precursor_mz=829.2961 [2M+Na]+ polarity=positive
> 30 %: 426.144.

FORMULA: C23H21N3O4
INSTRUMENT: Bruker timsTOF Pro 2
COLLISION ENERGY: 40 eV
CCS: 284.9
